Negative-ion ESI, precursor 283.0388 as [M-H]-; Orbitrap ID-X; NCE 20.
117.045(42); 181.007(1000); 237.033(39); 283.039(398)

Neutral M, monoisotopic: 284.0467
Give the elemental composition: C11H12N2O5S
Peak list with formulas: 237.033 C10H9N2O3S-; 181.007 C7H5N2O2S-
Proposed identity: (2S)-4-(4-cyanobenzenesulfonamido)-2-hydroxybutanoic acid
Please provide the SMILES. N#Cc1ccc(S(=O)(=O)NCCC(O)C(=O)O)cc1
